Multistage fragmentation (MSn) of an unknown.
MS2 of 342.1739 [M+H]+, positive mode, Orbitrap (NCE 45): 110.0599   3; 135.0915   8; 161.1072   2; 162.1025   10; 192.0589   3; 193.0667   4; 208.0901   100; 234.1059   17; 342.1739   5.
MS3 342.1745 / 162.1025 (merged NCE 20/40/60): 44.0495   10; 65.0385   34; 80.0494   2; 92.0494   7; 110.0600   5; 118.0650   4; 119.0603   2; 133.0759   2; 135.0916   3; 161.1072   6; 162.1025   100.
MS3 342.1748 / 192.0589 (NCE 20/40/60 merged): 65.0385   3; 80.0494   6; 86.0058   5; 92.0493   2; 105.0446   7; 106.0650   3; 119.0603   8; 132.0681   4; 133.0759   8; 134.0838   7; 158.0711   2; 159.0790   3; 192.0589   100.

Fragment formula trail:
C18H24N5S+, minus C9H12N2S gives C9H12N3+
C18H24N5S+, minus C9H14N2 gives C9H10N3S+
1. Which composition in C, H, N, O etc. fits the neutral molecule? C18H23N5S
2. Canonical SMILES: CSc1nc(C2CC2)cc(N2CCN(Cc3ccccn3)CC2)n1
